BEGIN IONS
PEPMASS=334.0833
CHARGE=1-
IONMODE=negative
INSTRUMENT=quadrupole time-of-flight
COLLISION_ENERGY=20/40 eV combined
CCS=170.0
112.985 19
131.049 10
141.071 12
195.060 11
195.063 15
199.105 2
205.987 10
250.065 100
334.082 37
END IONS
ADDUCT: [M-H]-
CANDIDATE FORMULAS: C15H17ClF3NO2 (+1.7 ppm), C11H24ClFNO3PS (+5.6 ppm), C8H16F3N5O4S (+9.2 ppm); 81 CHNOPSFCl formulas within 10 ppm
FORMULA: C15H17ClF3NO2
GROUPS: amide; benzene ring; trifluoromethyl; aryl chloride
SMILES: C(C(=O)NCC1(c2ccccc2Cl)CCOCC1)C(F)(F)F
